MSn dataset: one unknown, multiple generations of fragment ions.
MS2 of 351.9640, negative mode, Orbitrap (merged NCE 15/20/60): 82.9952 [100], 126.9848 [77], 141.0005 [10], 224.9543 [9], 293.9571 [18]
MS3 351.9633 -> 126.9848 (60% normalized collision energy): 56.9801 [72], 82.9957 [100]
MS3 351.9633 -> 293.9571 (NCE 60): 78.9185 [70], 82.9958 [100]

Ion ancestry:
C14H11BrNO3S- -(C2H2O2)-> C12H9BrNOS-
1. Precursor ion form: [M-H]-
2. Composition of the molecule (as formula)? C14H12BrNO3S
3. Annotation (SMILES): O=C(COC(=O)c1ccsc1)NCc1ccc(Br)cc1
